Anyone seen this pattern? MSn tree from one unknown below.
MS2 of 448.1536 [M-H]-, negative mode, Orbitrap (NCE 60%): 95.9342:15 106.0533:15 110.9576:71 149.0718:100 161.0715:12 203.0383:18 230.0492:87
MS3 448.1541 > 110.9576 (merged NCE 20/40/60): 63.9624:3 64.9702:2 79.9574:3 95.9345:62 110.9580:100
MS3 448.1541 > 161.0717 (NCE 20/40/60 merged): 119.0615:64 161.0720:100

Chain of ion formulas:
C24H23ClN5O2- -(C15H14ClN3O)-> C9H9N2O-
FORMULA	C24H24ClN5O2
SMILES	CC(=O)Nc1ccc(NC(=O)C2CCCN(c3ccc(-c4ccc(Cl)cc4)nn3)C2)cc1
